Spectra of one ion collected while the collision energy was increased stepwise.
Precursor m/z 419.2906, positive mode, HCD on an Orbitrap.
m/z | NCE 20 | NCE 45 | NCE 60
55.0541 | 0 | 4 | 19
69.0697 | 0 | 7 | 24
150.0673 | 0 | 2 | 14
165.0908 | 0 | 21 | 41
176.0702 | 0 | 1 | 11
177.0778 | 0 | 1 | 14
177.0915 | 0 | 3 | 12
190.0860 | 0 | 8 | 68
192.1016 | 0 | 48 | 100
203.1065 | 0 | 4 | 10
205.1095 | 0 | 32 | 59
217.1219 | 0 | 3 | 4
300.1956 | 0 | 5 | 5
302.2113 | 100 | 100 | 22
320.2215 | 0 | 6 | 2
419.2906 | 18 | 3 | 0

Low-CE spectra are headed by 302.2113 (C19H28NO2+); high-CE spectra are headed by 192.1016 (C11H14NO2+).
1. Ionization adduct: [M+H]+
2. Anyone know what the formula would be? C24H38N2O4
3. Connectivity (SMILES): COc1cc2c(cc1OC)C1CC(OC(=O)C(N)C(C)C)C(CC(C)C)CN1CC2
4. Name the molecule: Valbenazine
